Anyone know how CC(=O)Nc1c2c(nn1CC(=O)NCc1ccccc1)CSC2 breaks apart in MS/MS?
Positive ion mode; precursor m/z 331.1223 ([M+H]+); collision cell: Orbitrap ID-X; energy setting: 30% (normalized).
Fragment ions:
m/z | 91.054 | 96.044 | 149.082 | 150.066 | 154.043 | 167.092 | 179.038 | 182.038 | 196.053 | 197.049 | 209.103 | 239.060 | 240.114 | 243.124 | 289.112 | 331.123
I(rel) | 99 | 4 | 3 | 7 | 8 | 26 | 6 | 6 | 6 | 15 | 12 | 14 | 4 | 20 | 100 | 4
